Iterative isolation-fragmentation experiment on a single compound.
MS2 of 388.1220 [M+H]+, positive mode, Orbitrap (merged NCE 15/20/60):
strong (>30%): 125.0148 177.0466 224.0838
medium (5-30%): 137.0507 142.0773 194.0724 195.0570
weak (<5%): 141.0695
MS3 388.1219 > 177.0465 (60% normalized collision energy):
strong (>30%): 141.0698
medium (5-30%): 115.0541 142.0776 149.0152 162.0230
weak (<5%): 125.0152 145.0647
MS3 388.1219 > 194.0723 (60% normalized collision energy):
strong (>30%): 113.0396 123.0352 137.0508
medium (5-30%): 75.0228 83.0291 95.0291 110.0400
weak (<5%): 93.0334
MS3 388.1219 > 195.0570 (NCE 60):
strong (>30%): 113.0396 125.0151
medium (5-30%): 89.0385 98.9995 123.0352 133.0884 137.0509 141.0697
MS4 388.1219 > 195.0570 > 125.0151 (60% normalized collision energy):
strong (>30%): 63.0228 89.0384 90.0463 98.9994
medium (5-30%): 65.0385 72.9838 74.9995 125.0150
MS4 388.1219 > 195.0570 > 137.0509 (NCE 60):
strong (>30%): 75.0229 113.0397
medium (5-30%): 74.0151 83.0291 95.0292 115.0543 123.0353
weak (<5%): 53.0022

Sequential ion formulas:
C20H20ClFN3O2+ -(C9H10FN3O2)-> C11H10Cl+
C20H20ClFN3O2+ -(C11H11ClO)-> C9H9FN3O+
C20H20ClFN3O2+ -(C9H8FN3O)-> C11H12ClO+ -(C4H6O)-> C7H6Cl+
{"formula": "C20H19ClFN3O2", "smiles": "o1nc(-c2ccc(F)cc2)nc1CNC1(Cc2ccc(Cl)cc2)CCOC1"}
